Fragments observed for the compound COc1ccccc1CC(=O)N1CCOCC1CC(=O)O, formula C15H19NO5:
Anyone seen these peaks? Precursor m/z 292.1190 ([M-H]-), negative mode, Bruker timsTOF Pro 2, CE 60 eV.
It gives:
moz:106.0424, height:100, assignment:C7H6O-; moz:144.0680, height:45, assignment:C6H10NO3-; moz:83.0136, height:42, assignment:C4H3O2-; moz:116.0507, height:6, assignment:C8H6N-.
Ion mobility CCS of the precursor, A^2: 167.2
